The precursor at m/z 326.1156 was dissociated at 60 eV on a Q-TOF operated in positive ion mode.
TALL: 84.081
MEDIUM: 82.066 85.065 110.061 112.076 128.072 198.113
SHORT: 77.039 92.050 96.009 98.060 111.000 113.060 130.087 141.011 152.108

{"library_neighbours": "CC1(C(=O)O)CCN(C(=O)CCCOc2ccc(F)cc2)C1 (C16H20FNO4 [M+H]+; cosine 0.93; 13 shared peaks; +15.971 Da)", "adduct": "[M+H]+", "formula": "C16H20ClNO4", "rdbe": "7", "smiles": "CC1(C(=O)O)CCN(C(=O)CCCOc2ccccc2Cl)C1"}
